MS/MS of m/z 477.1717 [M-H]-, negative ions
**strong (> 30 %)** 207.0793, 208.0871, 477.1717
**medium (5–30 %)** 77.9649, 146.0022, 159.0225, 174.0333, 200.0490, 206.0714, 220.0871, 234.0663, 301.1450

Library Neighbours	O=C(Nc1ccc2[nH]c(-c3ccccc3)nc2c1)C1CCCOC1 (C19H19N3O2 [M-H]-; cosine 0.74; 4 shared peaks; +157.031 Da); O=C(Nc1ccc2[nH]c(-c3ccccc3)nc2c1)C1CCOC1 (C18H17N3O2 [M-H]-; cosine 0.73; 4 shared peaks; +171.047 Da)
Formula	C24H26N6O3S
Name	N-[4-(1H-1,3-BENZODIAZOL-2-YL)PHENYL]-1-[(1-ETHYL-1H-IMIDAZOL-4-YL)SULFONYL]PIPERIDINE-3-CARBOXAMIDE
Smiles	CCn1cnc(S(=O)(=O)N2CCCC(C(=O)Nc3ccc(-c4nc5ccccc5[nH]4)cc3)C2)c1
Instrument	Orbitrap ID-X
Collision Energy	stepped or merged NCE 20/60
